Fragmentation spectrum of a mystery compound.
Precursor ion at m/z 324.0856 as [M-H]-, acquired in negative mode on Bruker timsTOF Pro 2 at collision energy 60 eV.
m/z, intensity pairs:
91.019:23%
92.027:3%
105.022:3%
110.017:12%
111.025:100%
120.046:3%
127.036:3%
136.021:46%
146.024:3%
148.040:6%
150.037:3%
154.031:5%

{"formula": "C16H14F3NO3", "groups": "amide; phenol; alcohol; benzene ring; aryl fluoride", "smiles": "O=C(NCC(O)Cc1ccc(F)cc1F)c1ccc(O)cc1F"}
